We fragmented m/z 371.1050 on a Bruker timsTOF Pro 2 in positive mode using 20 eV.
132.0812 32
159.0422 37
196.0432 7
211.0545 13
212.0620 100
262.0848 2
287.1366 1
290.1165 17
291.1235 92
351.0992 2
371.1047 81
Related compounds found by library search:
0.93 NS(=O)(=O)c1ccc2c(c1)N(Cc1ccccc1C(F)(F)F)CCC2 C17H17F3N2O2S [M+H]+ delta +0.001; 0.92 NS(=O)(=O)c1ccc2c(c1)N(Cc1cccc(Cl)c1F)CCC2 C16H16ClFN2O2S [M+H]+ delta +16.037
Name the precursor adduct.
[M+H]+
Mass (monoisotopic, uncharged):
370.0963
Candidate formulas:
C16H16F2N2O6 (+0.2 ppm), C17H17F3N2O2S (+3.9 ppm), C19H24ClFS2 (-4.0 ppm), C19H15F5O2 (-4.0 ppm); 142 CHNOPSFCl formulas within 10 ppm
What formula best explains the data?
C17H17F3N2O2S
From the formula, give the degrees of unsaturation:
9
Any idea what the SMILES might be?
NS(=O)(=O)c1ccc2c(c1)N(Cc1ccc(C(F)(F)F)cc1)CCC2
